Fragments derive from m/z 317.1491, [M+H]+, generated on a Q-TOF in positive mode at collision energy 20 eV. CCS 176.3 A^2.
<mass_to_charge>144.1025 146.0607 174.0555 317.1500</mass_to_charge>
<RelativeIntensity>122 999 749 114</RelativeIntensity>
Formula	C17H20N2O4
Smiles	O=C(O)CC1CCN(C(=O)CN2Cc3ccccc3C2=O)CC1
